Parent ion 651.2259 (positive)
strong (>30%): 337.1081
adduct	[2M+Na]+
formula	C16H15FN4O2
precursor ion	C32H30F2N8NaO4+
instrument	Bruker timsTOF Pro 2
collision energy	40 eV
ccs	234.8
